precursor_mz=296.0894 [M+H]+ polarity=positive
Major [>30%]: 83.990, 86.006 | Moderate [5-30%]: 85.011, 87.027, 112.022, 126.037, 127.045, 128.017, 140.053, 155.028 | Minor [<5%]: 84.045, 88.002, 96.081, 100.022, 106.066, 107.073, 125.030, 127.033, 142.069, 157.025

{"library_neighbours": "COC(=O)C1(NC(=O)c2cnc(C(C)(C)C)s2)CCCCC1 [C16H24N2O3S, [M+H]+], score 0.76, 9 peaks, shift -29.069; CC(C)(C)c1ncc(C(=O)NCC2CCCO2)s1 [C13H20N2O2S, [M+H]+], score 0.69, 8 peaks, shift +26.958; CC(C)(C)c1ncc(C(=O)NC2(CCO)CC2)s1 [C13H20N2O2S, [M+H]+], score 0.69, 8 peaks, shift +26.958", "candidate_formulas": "C10H15F6NS (-2.8 ppm), C13H17N3OS2 (+2.8 ppm), C18H11F2NO (+4.2 ppm), C10H15F2N3O3S (+6.5 ppm), C7H17ClF3N5S (-8.2 ppm); 43 CHNOPSFCl formulas within 10 ppm", "formula": "C13H17N3OS2", "groups": "amide, thiazole", "smiles": "Cc1nc(NC(=O)c2cnc(C(C)(C)C)s2)sc1C", "instrument": "Bruker timsTOF Pro 2", "collision_energy": "60 eV", "ccs": "173.4"}
